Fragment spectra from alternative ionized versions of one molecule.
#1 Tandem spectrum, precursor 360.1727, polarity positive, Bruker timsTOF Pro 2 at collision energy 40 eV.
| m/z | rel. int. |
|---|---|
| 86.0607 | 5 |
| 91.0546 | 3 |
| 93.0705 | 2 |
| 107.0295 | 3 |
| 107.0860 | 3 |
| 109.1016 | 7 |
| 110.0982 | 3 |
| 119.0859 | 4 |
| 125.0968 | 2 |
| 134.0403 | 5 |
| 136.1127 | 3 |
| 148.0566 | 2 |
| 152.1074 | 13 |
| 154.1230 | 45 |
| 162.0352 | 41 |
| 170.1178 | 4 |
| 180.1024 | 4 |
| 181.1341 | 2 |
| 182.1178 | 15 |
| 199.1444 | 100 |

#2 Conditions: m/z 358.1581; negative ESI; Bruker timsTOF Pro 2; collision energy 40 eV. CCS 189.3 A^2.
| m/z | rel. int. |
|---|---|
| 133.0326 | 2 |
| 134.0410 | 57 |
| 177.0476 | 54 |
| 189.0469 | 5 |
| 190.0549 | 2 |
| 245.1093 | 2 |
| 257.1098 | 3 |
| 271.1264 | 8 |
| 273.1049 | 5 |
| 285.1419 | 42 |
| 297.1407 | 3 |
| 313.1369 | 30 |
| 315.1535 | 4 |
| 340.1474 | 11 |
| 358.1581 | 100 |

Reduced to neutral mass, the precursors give 359.1654 from 360.1727 as [M+H]+; 359.1654 from 358.1581 as [M-H]-.
formula	C19H22FN3O3
fragments	from the [M-H]- precursor, 340.1474 C19H19FN3O2-; 313.1369 C18H18FN2O2-; 285.1419 C17H18FN2O-; 177.0476 C9H6FN2O-; 134.0410 C8H5FN-
name	(2R,5S)-5-[1-(4-fluoro-1H-indole-2-carbonyl)piperidin-4-yl]oxolane-2-carboxamide
smiles	C1CN(C(=O)c2cc3c(F)cccc3[nH]2)CCC1C1CCC(C(N)=O)O1
